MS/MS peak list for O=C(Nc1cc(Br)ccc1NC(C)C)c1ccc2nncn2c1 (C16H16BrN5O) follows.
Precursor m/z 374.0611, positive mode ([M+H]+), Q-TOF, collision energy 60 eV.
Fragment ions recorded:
S over 30%: m/z 146.0358, 119.0248
M 5 to 30%: m/z 91.0302, 235.0857, 119.0486, 118.0406, 314.0036, 208.0744, 181.0632
W up to 5%: m/z 169.9600, 213.0024, 259.9812, 96.0555
